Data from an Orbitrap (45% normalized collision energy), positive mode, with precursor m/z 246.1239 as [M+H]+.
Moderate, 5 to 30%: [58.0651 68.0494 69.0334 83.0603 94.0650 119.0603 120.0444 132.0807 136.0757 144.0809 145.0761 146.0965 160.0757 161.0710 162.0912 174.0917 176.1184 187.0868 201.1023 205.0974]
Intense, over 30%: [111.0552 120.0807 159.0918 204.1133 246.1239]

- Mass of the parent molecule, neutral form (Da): 245.1164
- Formula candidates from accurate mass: C13H15N3O2 (+0.8 ppm), C8H18F3N3S (-3.0 ppm), C10H19ClF3N (+3.3 ppm), C10H16FN3O3 (-3.9 ppm), C8H16ClN7 (+4.3 ppm); 6 CHNOPSFCl formulas within 5 ppm
- Which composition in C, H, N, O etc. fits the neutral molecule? C13H15N3O2
- formula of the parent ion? C13H16N3O2+
- Compound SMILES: CC(=O)Nc1ccc(C2=NNC(=O)CC2C)cc1
